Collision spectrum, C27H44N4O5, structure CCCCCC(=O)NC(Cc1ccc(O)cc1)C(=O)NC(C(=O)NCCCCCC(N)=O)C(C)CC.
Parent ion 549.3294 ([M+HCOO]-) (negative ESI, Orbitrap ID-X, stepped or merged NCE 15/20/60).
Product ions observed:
MAJOR (over 30%): m/z 503.3220 [C27H43N4O5-]
MODERATE (5 to 30%): m/z 114.0921 [C6H12NO-],119.0498 [C8H7O-],151.0873 [C8H11N2O-],211.0956 [C9H13N3O3-],224.1761 [C12H22N3O-],242.1866 [C12H24N3O2-],281.1974,299.2079 [C14H27N4O3-]
MINOR (up to 5%): m/z 129.1030 [C6H13N2O-],169.0979 [C8H13N2O2-],264.1709 [C14H22N3O2-]
